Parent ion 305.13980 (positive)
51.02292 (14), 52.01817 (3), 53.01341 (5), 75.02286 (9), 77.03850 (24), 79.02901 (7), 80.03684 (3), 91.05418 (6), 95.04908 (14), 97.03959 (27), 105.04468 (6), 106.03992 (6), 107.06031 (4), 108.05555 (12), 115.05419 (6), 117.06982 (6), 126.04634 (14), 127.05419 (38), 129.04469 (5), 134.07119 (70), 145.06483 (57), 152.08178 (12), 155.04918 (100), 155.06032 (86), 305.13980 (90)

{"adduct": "[M+H]+", "neutral_mass": "304.1324", "candidate_formulas": "C18H16N4O (+0.4 ppm), C10H20N6O3S (+2.5 ppm), C7H19ClF2N8O (-4.3 ppm), C13H16F4N4 (+4.6 ppm); 18 CHNOPSFCl formulas within 5 ppm", "formula": "C18H16N4O", "diagnostic_ions": "77.03850 = phenyl", "smiles": "O=C(c1cccc2ccccc12)N1CC(Nc2ncccn2)C1", "instrument": "Orbitrap ID-X, MSn scans merged into one pseudo-MS2", "collision_energy": "NCE 20/40/45/60 merged"}
